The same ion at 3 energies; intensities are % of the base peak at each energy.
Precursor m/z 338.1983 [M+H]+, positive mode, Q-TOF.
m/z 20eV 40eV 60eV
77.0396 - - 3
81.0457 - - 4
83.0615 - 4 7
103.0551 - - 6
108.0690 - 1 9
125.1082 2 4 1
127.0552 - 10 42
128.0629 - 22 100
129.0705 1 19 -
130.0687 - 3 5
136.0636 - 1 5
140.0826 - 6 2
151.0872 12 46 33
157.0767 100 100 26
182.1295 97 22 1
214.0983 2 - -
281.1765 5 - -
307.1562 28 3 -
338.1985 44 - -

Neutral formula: C19H23N5O. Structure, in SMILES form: CC(C)c1cc(C(=O)N(C)Cc2cc(-c3ccccc3)[nH]n2)n(C)n1. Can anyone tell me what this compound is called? N,1-dimethyl-N-[(5-phenyl-1H-pyrazol-3-yl)methyl]-3-(propan-2-yl)-1H-pyrazole-5-carboxamide.
